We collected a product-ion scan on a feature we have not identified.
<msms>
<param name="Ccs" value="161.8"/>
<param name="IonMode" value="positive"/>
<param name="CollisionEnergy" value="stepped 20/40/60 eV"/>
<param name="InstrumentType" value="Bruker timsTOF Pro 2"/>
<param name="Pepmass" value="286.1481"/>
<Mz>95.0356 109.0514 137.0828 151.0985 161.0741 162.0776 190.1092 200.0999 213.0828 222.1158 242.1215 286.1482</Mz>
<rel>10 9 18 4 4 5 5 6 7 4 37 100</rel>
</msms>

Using [M+H]+, the arithmetic 286.1481 - 1.0073 gives 285.1408 Da for M.
Formula: C12H17F2N5O, +2.5 ppm, RDBE 6 (one of 18 candidates at 10 ppm).
With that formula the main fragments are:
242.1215 C10H14F2N5+, loss of C2H4O
190.1092 C9H12N5+, loss of C3H6F2O
162.0776 C7H8N5+, loss of C5H10F2O
The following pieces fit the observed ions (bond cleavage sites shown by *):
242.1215 *N(CC(F)F)c1cc(CCC)nc2ncnn12
Identified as CCCc1cc(N(CCO)CC(F)F)n2ncnc2n1 (molecular formula C12H17F2N5O).
